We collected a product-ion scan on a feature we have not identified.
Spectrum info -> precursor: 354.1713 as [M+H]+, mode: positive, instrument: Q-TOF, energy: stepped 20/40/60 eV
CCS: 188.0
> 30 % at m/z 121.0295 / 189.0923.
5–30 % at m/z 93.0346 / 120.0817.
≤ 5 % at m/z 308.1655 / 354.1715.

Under [M+H]+, neutral M equals 354.1713 - 1.0073 = 353.1640 Da.
Within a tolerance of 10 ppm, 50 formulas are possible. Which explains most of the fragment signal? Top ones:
C18H24FNO5 +0.5 ppm, 100%
C14H23N7O2S +1.8 ppm, 100%
C21H23NO4 +3.7 ppm, 100%
C16H24ClN5O2 +6.1 ppm, 100%
C16H21F2N5O2 -6.5 ppm, 100%
Tie-break: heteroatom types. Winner C21H23NO4 (+3.7 ppm, RDBE 11); runner-up C18H24FNO5 needs more element kinds.
Identify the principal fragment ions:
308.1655 C20H22NO2+, loss of formic acid (or H2O + CO) (CH2O2)
189.0923 C12H13O2+, loss of C9H11NO2
121.0295 C7H5O2+, loss of C14H19NO2
120.0817 C8H10N+, loss of C13H14O4; phenylalanine immonium
93.0346 C6H5O+, loss of C15H19NO3
Annotation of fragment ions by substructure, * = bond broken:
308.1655 *C(Cc1ccccc1)NC(=O)c1cccc(OC2CCCC2)c1
189.0923 *C(=O)c1cccc(OC2CCCC2)c1
121.0295 *Oc1cccc(C(*)=O)c1
120.0817 *NC(*)Cc1ccccc1
In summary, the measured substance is O=C(NC(Cc1ccccc1)C(=O)O)c1cccc(OC2CCCC2)c1, of composition C21H23NO4.
